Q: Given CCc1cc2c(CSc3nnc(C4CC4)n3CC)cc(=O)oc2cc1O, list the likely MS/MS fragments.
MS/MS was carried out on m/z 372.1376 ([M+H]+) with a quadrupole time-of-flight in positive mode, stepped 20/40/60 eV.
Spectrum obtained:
strong (>30%): 372.1381 [C19H22N3O3S+] 154.0442 [C6H8N3S+]
medium (5-30%): 206.0038 175.0764 [C11H11O2+] 169.0672 168.0597 [C7H10N3S+] 138.1032 [C7H12N3+] 110.0722 [C5H8N3+]
